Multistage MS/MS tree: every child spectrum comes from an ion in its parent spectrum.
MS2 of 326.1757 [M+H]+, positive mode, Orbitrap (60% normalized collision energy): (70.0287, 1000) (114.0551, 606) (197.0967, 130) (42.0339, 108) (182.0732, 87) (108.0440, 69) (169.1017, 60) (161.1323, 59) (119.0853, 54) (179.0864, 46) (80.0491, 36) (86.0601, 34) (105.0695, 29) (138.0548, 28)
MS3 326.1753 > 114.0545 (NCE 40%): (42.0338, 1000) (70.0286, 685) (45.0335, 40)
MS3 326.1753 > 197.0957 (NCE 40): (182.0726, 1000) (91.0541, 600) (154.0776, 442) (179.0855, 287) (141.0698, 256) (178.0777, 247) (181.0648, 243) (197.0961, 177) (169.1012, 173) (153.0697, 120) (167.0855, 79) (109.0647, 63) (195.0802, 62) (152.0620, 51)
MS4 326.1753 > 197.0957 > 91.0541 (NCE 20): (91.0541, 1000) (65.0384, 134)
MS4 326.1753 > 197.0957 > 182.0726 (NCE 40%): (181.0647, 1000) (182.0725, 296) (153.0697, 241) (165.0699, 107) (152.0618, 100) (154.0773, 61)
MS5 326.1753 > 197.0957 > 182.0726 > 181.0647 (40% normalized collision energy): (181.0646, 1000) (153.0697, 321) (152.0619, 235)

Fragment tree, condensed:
C20H24NO3+ -(C15H16O)-> C5H8NO2+
C20H24NO3+ -(C6H11NO2)-> C14H13O+ -(C7H6O)-> C7H7+
C20H24NO3+ -(C6H11NO2)-> C14H13O+ -(CH3)-> C13H10O+ -(H)-> C13H9O+
Q: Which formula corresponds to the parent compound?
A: C20H23NO3
Q: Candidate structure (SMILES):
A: Cc1ccc(C(CC(=O)N2CCOCC2)c2ccccc2)c(O)c1
